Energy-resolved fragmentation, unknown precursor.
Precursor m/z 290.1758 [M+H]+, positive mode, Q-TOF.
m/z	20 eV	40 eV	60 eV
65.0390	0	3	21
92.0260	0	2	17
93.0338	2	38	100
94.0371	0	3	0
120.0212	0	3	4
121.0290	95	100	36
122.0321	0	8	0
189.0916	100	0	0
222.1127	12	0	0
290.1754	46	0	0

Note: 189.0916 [C12H13O2+] is the top peak at low CE, replaced by 93.0338 [C6H5O+] once the energy is high.
1. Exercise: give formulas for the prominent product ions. 222.1127 C12H16NO3+, 189.0916 C12H13O2+, 121.0290 C7H5O2+, 93.0338 C6H5O+, 92.0260 C6H4O+, 65.0390 C5H5+
2. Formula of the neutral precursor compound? C17H23NO3
3. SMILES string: CC(C)=CCOc1cccc(C(=O)NCC2CCOC2)c1
